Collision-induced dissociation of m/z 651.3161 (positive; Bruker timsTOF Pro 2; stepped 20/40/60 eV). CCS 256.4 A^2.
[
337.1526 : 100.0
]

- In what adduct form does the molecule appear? [2M+Na]+
- What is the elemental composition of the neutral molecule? C18H22N2O3
- Assign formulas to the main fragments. 337.1526 C18H22N2NaO3+
